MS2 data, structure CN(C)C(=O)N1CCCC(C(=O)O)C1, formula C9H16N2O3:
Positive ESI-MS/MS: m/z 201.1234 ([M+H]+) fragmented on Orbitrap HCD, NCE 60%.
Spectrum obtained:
intense (> 30 %): m/z 72.044
moderate (5–30 %): m/z 56.049,84.081
faint (≤ 5 %): m/z 44.049,56.013,67.054
